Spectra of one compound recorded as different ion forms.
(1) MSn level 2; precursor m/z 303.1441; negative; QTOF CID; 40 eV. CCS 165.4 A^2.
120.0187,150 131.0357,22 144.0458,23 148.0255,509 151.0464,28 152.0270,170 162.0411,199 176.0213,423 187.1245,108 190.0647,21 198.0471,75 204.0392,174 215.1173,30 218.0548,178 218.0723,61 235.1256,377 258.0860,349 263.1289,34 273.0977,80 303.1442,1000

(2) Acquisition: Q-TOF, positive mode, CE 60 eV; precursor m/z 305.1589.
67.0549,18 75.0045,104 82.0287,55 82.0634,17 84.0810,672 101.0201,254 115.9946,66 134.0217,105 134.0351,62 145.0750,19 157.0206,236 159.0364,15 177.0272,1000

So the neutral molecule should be 304.1514 from 303.1441 as [M-H]-, 304.1516 from 305.1589 as [M+H]+.
Molecular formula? C13H19F3N4O. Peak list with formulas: from the [M+H]+ precursor, 177.0272 C6H4F3N2O+; 157.0206 C6H3F2N2O+; 134.0351 C6H4N3O+; 134.0217 C5H3F3N+; 84.0810 C5H10N+. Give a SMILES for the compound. Cc1[nH]nc(C(F)(F)F)c1C(=O)N1CCCC(N(C)C)C1.
